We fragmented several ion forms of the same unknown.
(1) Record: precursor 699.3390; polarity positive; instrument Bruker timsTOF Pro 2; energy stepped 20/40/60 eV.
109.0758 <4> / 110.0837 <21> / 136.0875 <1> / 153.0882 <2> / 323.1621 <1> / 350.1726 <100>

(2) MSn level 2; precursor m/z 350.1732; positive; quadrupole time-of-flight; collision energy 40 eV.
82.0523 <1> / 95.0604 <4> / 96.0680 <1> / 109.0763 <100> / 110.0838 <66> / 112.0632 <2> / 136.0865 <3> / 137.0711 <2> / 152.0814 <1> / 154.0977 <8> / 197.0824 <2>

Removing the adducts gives 349.1659 from 699.3390 as [2M+H]+; 349.1659 from 350.1732 as [M+H]+.
1. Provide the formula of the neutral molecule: C18H19N7O
2. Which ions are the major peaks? from the [2M+H]+ precursor, 350.1726 C18H20N7O+, 110.0837 C6H10N2+, 109.0758 C6H9N2+
3. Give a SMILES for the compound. Cn1cncc1CCC(=O)Nc1n[nH]c2c1c(-c1ccccc1)nn2C
